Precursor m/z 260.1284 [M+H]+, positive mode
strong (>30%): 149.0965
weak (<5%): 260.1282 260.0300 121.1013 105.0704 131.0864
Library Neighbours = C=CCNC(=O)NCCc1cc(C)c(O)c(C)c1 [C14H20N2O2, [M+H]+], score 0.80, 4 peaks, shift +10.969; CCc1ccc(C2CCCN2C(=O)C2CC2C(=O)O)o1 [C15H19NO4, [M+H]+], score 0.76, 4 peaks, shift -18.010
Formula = C15H17NO3
Fragments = 149.0965 C10H13O+
Groups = amide, phenol, benzene ring, furan
Smiles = Cc1cc(CCNC(=O)c2ccco2)cc(C)c1O
Instrument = Bruker timsTOF Pro 2
Collision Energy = 20 eV
Ccs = 157.9
